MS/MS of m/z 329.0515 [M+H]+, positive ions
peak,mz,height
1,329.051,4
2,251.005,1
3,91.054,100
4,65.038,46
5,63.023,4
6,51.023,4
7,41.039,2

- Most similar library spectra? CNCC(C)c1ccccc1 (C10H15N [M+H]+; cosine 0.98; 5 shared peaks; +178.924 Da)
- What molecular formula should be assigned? C17H13ClN2OS
- Identify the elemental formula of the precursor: C17H14ClN2OS+
- Degree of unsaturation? 12
- Functional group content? thioether; benzene ring; aryl chloride
- Can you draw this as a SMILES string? O=c1c(SCc2ccccc2)cc(Cl)nn1-c1ccccc1
- Instrument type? Orbitrap ID-X, MSn scans merged into one pseudo-MS2
- CE: stepped or merged NCE 20/30/40/60
